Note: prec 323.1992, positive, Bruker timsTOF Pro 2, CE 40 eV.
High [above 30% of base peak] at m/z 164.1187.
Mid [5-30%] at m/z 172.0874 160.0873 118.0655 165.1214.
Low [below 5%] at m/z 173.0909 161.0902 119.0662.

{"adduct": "[M+H]+", "formula": "C18H22N6", "smiles": "CCc1cc(NCc2nnc(-c3ccccc3)n2C)nc(CC)n1"}
